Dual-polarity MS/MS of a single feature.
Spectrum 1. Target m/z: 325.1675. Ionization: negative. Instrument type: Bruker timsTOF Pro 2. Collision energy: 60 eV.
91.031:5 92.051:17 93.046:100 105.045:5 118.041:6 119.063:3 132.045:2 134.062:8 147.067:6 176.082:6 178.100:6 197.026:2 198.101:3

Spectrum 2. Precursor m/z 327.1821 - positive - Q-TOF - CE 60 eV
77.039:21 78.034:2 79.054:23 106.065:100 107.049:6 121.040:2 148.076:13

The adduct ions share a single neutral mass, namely 326.1748 from 325.1675 as [M-H]-; 326.1748 from 327.1821 as [M+H]+.
Question: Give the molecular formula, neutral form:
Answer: C18H22N4O2
Question: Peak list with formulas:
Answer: from the [M-H]- precursor, 176.082 C9H10N3O-, 134.062 C8H8NO-, 118.041 C6H4N3-, 93.046 C5H5N2-, 92.051 C6H6N-
Question: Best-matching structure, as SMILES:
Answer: c1ccc(NC(C)=O)cc1CNc1ccc(C(=O)NCCC)cn1
